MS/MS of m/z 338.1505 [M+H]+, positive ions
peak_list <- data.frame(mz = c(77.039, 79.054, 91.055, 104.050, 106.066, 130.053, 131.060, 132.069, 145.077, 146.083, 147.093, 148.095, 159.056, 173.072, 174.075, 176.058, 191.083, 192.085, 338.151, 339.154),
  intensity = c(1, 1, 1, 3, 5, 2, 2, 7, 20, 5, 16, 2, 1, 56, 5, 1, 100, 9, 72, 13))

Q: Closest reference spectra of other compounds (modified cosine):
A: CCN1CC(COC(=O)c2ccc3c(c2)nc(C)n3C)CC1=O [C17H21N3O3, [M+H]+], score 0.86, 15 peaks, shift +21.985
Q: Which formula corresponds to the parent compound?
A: C19H19N3O3
Q: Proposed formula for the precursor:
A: C19H20N3O3+
Q: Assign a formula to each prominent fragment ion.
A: 191.083 C10H11N2O2+, 173.072 C10H9N2O+, 147.093 C9H11N2+, 145.077 C9H9N2+, 132.069 C8H8N2+, 106.066 C7H8N+
Q: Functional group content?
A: ester, amide, benzene ring, imidazole
Q: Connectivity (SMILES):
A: Cc1nc2cc(C(=O)OCC(=O)NCc3ccccc3)ccc2n1C
Q: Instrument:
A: Bruker timsTOF Pro 2
Q: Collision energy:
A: stepped 20/40/60 eV
Q: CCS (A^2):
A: 194.4
